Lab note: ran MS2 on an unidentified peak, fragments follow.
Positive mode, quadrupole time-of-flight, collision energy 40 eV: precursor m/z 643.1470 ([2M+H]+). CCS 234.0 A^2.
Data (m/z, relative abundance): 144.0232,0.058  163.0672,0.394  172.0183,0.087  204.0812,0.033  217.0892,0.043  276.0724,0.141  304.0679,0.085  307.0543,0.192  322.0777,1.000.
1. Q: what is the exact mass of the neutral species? 321.0696
2. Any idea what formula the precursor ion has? C26H25F2N10O4S2+
3. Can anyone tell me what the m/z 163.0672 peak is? C9H8FN2+
4. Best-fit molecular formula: C13H12FN5O2S
5. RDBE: 10
6. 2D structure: Cc1ccc(-c2noc(Cn3cnnc3S(C)=O)n2)cc1F
